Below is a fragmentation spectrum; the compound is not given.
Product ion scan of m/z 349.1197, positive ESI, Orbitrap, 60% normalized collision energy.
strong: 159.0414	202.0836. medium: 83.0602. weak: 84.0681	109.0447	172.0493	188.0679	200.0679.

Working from [M+H]+: M = 349.1197 - 1.0073 = 348.1124 Da.
Mass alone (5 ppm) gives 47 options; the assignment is C15H19F3N2O2S, error +1.4 ppm, RDBE 6.
Key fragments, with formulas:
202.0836 C10H11F3N+, loss of C5H9NO2S
159.0414 C8H6F3+, loss of C7H14N2O2S
109.0447 C7H6F+, loss of C8H14F2N2O2S
84.0681 C4H8N2+, loss of C11H12F3O2S
83.0602 C4H7N2+, loss of C11H13F3O2S
Annotated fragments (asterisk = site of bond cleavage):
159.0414 *Cc1cccc(C(F)(F)F)c1
84.0681 *N1CCN(*)CC1
83.0602 *N1CCN(*)CC1
Conclusion: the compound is O=S(=O)(C1CC1)N1CCN(Cc2cccc(C(F)(F)F)c2)CC1, formula C15H19F3N2O2S.
